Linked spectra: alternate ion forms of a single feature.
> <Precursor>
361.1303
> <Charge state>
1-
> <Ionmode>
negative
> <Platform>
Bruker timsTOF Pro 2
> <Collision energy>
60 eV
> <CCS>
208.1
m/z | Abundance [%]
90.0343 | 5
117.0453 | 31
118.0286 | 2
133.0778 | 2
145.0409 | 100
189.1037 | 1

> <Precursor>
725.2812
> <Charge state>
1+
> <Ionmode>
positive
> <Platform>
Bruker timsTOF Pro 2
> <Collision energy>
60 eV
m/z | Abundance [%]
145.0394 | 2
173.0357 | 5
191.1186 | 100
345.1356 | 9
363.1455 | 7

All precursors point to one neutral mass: 362.1376 from 361.1303 as [M-H]-; 362.1370 from 725.2812 as [2M+H]+.
Predicted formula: C20H18N4O3
MS2 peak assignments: from the [2M+H]+ precursor, 363.1455 C20H19N4O3+; 345.1356 C20H17N4O2+; 191.1186 C11H15N2O+; 173.0357 C9H5N2O2+
Annotation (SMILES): O=C(Nc1cccc(N2CCCCC2=O)c1)c1n[nH]c2ccccc2c1=O
